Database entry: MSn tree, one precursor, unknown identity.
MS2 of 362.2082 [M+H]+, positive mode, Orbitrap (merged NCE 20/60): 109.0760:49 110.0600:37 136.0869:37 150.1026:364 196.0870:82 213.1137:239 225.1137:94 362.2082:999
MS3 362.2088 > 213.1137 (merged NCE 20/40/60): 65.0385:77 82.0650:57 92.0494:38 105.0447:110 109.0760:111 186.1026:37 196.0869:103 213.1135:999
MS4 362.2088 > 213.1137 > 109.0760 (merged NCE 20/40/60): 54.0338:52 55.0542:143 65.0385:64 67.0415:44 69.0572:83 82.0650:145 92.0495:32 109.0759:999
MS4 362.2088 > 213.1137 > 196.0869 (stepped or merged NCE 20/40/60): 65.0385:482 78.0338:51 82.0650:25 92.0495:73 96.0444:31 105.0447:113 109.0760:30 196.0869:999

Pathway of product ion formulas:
C20H24N7+ -(C8H11N3)-> C12H13N4+ -(C6H4N2)-> C6H9N2+
C20H24N7+ -(C8H11N3)-> C12H13N4+ -(H3N)-> C12H10N3+
Top-ranked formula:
C20H23N7
SMILES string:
c1ncccc1-c1nc2c(c(N3CCCC(c4n[nH]c(C)n4)C3)n1)CCC2
